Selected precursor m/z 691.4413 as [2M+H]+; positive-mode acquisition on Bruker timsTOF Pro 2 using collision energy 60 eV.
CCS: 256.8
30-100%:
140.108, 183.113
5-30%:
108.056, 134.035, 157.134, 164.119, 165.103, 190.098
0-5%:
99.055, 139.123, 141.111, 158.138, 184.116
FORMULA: C18H27N5O2
FRAGMENTS: 183.113 C9H15N2O2+; 164.119 C9H14N3+; 157.134 C8H17N2O+; 140.108 C8H14NO+; 134.035 C6H4N3O+
SMILES: CC(C)(C)n1cc(C#N)cc1NC(=O)NCCN1CCCCCC1=O
